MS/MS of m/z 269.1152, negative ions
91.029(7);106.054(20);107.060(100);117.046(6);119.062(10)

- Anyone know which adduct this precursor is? [M-H]-
- Which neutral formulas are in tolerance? C13H14N6O (-1.6 ppm), C10H15FN6O2 (-5.8 ppm), C11H19N4O2P (-7.7 ppm); 22 CHNOPSFCl formulas within 10 ppm
- Based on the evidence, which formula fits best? C13H14N6O
- Which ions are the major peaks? 119.062 C7H7N2-; 117.046 C7H5N2-; 107.060 C6H7N2-; 106.054 C6H6N2-; 91.029 C5H3N2-
- Functional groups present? nitrile, imidazole
- Which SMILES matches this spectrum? N#Cc1nccnc1NCC1CCOC1c1ncc[nH]1
- MS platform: Bruker timsTOF Pro 2
- Energy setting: 60 eV
- CCS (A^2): 159.3
